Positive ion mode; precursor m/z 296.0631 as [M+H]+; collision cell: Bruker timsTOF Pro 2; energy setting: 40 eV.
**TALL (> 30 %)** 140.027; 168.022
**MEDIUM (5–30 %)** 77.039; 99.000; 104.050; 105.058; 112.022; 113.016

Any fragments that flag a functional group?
77.039 = phenyl
Predicted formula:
C13H14ClN3OS
Which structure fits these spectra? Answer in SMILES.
CNc1ccc(Cl)c(C(=O)NCc2nc(C)cs2)c1
